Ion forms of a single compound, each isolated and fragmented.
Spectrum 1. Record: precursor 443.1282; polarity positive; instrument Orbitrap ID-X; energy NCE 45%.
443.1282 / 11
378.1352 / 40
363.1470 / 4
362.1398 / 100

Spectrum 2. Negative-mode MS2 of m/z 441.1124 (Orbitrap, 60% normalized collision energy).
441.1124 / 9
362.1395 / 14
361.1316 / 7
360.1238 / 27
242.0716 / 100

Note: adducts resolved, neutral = 442.1209 from 443.1282 as [M+H]+, 442.1197 from 441.1124 as [M-H]-.
formula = C23H18N6O2S
fragments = from the [M+H]+ precursor, 363.1470 C23H17N5+, 362.1398 C23H16N5+
class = Organoheterocyclic compounds > Diazines > Pyrimidines and pyrimidine derivatives
smiles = NS(=O)(=O)c1ccc(Nc2nc(-c3cccc(-c4ccccc4)c3)c3[nH]cnc3n2)cc1
name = CDK2 inhibitor 73
